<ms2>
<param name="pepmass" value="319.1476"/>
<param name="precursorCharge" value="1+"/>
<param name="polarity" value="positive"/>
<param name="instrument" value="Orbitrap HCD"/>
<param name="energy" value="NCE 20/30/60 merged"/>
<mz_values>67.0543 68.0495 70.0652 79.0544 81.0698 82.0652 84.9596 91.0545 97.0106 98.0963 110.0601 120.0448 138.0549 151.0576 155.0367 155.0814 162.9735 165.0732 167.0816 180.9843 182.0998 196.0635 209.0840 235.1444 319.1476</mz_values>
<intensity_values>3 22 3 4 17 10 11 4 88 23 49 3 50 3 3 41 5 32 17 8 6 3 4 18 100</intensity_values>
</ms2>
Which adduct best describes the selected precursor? [M+H]+. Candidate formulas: C17H22N2O2S (+0.4 ppm), C16H24ClFO3 (+1.6 ppm), C25H18 (-1.7 ppm), C12H17F3N6O (-4.0 ppm), C15H27O3PS (-4.8 ppm); 24 CHNOPSFCl formulas within 5 ppm. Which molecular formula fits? C17H22N2O2S. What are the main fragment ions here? 165.0732 C10H13S+; 155.0814 C7H11N2O2+; 138.0549 C7H8NO2+; 110.0601 C6H8NO+; 97.0106 C5H5S+. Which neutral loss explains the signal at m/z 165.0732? C7H10N2O2. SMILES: C(C(=O)NCC1(c2cccs2)CCCC1)c1c(C)noc1C.
